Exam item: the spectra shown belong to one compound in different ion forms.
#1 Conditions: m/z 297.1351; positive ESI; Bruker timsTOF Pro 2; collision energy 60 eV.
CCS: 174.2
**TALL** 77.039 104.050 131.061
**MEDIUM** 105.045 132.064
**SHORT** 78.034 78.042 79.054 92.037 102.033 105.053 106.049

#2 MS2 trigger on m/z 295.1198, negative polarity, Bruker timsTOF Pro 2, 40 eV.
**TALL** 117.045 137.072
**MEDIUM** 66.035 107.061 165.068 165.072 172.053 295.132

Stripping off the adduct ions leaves 296.1278 from 297.1351 as [M+H]+; 296.1271 from 295.1198 as [M-H]-.
FORMULA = C16H16N4O2
FRAGMENTS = from the [M+H]+ precursor, 131.061 C8H7N2+, 105.045 C6H5N2+, 104.050 C7H6N+, 78.034 C5H4N+
SMILES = O=C(NCc1ccc2cc[nH]c2n1)c1onc2c1CCCC2
